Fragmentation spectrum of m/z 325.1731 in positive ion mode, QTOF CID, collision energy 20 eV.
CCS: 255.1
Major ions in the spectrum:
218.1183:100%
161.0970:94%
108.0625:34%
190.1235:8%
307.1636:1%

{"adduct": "[M+H]+", "formula": "C17H22F2N2O2", "precursor_ion": "C17H23F2N2O2+", "fragments": "218.1183 C13H16NO2+; 108.0625 C4H8F2N+", "smiles": "CC(C)(C)c1ccc(C(=O)NCC(=O)N2CCC2C(F)F)cc1", "name": "4-tert-butyl-N-{2-[2-(difluoromethyl)azetidin-1-yl]-2-oxoethyl}benzamide"}
